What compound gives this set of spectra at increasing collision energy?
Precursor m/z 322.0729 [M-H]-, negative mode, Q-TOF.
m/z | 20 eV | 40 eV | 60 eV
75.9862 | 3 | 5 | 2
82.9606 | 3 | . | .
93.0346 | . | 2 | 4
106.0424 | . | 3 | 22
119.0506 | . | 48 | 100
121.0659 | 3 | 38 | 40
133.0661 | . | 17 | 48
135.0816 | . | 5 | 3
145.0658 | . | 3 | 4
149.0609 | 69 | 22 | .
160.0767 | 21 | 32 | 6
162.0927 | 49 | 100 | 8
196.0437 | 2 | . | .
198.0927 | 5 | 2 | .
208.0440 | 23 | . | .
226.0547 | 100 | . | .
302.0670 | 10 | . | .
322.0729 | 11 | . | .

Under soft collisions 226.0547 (C10H12NO3S-) leads; under hard collisions 119.0506 (C8H7O-) leads.
Fragments: 302.0670 C13H14F2NO3S-; 226.0547 C10H12NO3S-; 208.0440 C10H10NO2S-; 162.0927 C10H12NO-; 160.0767 C10H10NO-; 133.0661 C9H9O-; 121.0659 C8H9O-; 119.0506 C8H7O-
Formula: C13H16F3NO3S
Smiles: CC1c2ccccc2OC1CNS(=O)(=O)CCC(F)(F)F
Name: 3,3,3-trifluoro-N-{[(2S,3R)-3-methyl-2,3-dihydro-1-benzofuran-2-yl]methyl}propane-1-sulfonamide
